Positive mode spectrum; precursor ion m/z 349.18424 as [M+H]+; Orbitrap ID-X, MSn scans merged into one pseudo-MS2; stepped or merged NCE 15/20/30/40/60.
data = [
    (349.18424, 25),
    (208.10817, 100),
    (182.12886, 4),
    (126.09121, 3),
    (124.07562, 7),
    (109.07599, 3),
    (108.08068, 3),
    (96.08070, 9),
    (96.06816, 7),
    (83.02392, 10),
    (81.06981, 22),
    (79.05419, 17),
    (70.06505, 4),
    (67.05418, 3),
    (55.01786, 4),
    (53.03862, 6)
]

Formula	C15H23F3N4O2
Smiles	Cc1noc(CC2CCCN(C(=O)NC(C(C)C)C(F)(F)F)C2)n1
